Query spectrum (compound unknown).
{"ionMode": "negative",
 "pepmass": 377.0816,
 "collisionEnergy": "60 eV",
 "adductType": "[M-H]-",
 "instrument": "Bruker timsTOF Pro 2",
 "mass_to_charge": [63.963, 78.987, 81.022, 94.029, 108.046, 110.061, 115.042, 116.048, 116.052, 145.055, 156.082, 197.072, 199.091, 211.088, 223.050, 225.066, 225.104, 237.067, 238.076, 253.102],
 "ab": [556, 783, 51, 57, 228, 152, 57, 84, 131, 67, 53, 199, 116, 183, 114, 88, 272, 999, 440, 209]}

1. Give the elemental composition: C17H18N2O6S
2. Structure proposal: Cc1oc(CNC(=O)c2ccc3c(c2)CCN3S(C)(=O)=O)cc1C(=O)O
